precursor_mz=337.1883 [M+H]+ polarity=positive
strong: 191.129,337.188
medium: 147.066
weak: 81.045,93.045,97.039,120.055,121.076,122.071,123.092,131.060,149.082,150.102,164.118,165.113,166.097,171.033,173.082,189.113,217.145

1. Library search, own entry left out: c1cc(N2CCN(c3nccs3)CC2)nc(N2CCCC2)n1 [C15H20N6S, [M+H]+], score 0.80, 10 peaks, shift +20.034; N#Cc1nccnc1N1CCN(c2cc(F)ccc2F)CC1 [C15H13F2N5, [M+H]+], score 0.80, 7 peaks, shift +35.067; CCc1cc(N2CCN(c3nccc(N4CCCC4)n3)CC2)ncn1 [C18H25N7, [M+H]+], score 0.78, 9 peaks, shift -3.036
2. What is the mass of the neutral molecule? 336.1811
3. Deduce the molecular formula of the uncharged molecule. C17H20N8
4. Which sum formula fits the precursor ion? C17H21N8+
5. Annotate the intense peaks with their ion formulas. 191.129 C10H15N4+; 149.082 C7H9N4+; 147.066 C7H7N4+
6. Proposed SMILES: c1(N2CCCC2)ccnc(N2CCN(c3nccnc3C#N)CC2)n1
7. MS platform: Orbitrap ID-X
8. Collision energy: NCE 20/60 merged
